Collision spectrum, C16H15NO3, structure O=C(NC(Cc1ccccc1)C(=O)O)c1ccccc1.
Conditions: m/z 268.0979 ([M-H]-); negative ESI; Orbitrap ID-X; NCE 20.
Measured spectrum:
# Strong (>30%)
224.107, 268.097
# Medium (5-30%)
91.055, 120.045, 132.045, 147.044
# Weak (<5%)
133.053
